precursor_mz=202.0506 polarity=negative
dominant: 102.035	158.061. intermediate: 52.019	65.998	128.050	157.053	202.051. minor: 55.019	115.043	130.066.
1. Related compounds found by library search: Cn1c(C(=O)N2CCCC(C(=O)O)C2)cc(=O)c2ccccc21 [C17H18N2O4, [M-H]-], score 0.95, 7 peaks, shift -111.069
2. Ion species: [M-H]-
3. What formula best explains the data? C11H9NO3
4. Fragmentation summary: 158.061 C10H8NO-, 157.053 C10H7NO-, 130.066 C9H8N-, 128.050 C9H6N-, 115.043 C8H5N-
5. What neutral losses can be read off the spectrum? CO2 (carbon dioxide) to 158.061
6. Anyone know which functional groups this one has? carboxylic acid, benzene ring, pyridine
7. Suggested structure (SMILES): OC(=O)c1cc(=O)c2ccccc2n1C
8. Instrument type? Orbitrap ID-X, MSn scans merged into one pseudo-MS2
9. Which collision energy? NCE 15/20/40/60 merged
